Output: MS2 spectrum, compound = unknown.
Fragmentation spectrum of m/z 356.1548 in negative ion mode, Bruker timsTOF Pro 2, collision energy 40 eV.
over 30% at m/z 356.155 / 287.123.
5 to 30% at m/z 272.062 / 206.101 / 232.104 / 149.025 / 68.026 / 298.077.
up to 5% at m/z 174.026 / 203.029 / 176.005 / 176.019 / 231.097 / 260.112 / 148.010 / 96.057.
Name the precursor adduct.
[M-H]-
Calc. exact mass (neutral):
357.1623
Assign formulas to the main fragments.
287.123 C16H19N2OS-, 272.062 C12H10N5OS-, 232.104 C13H16N2S-, 206.101 C12H16NS-, 68.026 C2H2N3-
What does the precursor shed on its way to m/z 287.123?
C2H3N3
What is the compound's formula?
C18H23N5OS
Double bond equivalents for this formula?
10
What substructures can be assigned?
amide, nitrile, thiophene
Structure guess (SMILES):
CC(C(=O)Nc1sc2c(c1C#N)CCC(C(C)(C)C)C2)n1cncn1
